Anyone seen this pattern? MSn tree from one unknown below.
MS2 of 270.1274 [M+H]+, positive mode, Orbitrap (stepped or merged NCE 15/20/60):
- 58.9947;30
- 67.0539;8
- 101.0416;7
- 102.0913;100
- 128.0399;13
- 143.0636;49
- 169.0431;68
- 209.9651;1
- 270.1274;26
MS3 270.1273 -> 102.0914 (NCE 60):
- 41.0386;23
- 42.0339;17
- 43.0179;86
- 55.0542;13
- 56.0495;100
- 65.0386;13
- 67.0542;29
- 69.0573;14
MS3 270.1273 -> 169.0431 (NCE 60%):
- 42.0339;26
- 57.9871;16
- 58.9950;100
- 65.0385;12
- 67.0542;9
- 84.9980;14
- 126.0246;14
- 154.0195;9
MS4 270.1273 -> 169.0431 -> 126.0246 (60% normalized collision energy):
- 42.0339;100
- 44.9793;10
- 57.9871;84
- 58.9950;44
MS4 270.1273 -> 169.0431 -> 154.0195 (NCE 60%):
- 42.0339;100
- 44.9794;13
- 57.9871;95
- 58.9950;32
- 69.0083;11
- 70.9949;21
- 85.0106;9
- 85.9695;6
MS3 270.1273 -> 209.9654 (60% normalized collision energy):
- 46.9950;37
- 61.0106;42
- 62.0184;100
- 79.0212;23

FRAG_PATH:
C12H20N3O2S+ -(C7H8N2OS)-> C5H12NO+
C12H20N3O2S+ -(C5H11NO)-> C7H9N2OS+ -(C2H3O)-> C5H6N2S+
C12H20N3O2S+ -(C5H11NO)-> C7H9N2OS+ -(CH3)-> C6H6N2OS+
Formula: C12H19N3O2S
Smiles: CCc1nc(NC(=O)NCC2CCCO2)sc1C
